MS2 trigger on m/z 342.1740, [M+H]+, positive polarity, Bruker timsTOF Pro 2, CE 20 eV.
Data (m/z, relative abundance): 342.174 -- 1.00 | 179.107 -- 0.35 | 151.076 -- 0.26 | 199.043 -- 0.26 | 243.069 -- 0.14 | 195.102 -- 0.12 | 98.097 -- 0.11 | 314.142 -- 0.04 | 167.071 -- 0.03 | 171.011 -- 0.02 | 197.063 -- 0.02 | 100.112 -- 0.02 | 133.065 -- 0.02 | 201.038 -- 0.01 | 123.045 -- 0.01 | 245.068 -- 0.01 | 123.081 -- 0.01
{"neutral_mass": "341.1661", "precursor_ion": "C17H28NO4S+", "fragments": "314.142 C15H24NO4S+; 243.069 C11H15O4S+; 199.043 C9H11O3S+; 179.107 C11H15O2+; 151.076 C9H11O2+; 98.097 C6H12N+", "neutral_losses": "C2H4 (ethylene) to 314.142", "formula": "C17H27NO4S", "rdbe": "5", "groups": "sulfonamide, benzene ring, piperidine", "smiles": "c1(C)cc(OCC)c(S(=O)(=O)N2CCC(C)CC2)cc1OCC", "name": "1-(2,5-diethoxy-4-methylbenzenesulfonyl)-4-methylpiperidine"}
